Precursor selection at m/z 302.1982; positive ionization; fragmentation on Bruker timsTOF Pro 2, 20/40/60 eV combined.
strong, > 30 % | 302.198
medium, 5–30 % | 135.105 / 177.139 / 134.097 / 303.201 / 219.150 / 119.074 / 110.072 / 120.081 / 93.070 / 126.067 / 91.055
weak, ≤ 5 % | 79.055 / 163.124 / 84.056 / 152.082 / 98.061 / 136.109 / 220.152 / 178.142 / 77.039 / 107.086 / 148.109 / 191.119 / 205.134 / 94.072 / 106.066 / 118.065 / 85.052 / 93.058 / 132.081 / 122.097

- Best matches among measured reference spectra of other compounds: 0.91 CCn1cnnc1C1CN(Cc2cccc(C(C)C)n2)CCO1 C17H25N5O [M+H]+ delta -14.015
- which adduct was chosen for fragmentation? [M+H]+
- Write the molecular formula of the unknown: C16H23N5O
- Write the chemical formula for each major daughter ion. 177.139 C11H17N2+; 135.105 C9H13N+; 134.097 C9H12N+
- Which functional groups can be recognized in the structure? tertiary amine; pyridine; morpholine
- Top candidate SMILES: C(c1cccc(C(C)C)n1)N1CCOC(c2nncn2C)C1
- Which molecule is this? 2-(4-methyl-4H-1,2,4-triazol-3-yl)-4-{[6-(propan-2-yl)pyridin-2-yl]methyl}morpholine
